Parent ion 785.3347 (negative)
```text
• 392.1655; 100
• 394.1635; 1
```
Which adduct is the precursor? [2M-H]-
Molecular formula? C19H27N3O4S
Formula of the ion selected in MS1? C38H53N6O8S2-
MS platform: Bruker timsTOF Pro 2
Energy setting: 20 eV
CCS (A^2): 267.4
